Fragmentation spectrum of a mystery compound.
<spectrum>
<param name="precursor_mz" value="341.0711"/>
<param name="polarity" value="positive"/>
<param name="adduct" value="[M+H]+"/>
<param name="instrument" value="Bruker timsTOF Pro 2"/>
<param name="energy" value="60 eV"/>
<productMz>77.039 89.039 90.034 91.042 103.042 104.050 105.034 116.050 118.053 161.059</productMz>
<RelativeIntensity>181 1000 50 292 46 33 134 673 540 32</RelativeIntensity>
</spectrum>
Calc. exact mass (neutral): 340.0630
Formula, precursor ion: C16H13N4O3S+
Which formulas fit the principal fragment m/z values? 118.053 C7H6N2+; 116.050 C8H6N+; 89.039 C7H5+
Determine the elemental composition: C16H12N4O3S
Anyone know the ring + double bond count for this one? 13
Which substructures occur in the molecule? aniline nitrogen, nitrile, sulfonamide, benzene ring
Proposed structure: N#Cc1ccc(S(=O)(=O)Nc2nnc(-c3ccccc3)o2)c(C)c1
